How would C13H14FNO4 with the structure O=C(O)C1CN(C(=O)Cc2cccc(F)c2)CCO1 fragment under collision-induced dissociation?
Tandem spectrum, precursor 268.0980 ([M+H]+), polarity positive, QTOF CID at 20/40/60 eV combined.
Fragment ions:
strong (>30%): 86.060 [C4H8NO+] 109.045 [C7H6F+] 132.066 [C5H10NO3+]
medium (5-30%): 83.029 222.093 [C12H13FNO2+] 268.098 [C13H15FNO4+]
